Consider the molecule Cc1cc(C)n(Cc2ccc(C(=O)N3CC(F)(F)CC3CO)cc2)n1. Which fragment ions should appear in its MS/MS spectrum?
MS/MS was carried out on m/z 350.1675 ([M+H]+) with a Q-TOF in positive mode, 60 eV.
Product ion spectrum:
77.040 9
86.041 4 C4H5FN+
89.039 26 C4H6FO+
90.047 100
91.055 70 C4H8FO+
103.055 5 C5H8FO+
105.070 8
106.047 6 C4H6F2N+
106.066 20
107.050 4
118.042 63
128.063 5
130.065 6 C9H8N+
144.081 5 C10H10N+
168.081 8 C12H10N+
188.087 10 C12H11FN+
193.070 7 C11H9F2N+
195.086 16 C11H11F2N+
208.094 11 C12H12F2N+
226.104 5 C12H14F2NO+
Ion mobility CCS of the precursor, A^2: 188.8
